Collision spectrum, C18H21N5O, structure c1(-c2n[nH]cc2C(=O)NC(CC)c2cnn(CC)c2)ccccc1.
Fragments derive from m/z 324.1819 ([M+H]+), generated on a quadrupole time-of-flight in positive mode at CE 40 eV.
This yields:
> [81.046,20]
> [82.066,5]
> [95.061,3]
> [97.076,3]
> [109.077,80]
> [137.108,100]
> [144.045,3]
> [171.056,37]
